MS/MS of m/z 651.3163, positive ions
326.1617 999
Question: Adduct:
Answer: [2M+H]+
Question: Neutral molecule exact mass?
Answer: 325.1539
Question: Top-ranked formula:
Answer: C17H19N5O2
Question: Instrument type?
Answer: Bruker timsTOF Pro 2
Question: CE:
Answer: 20 eV
Question: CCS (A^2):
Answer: 247.1
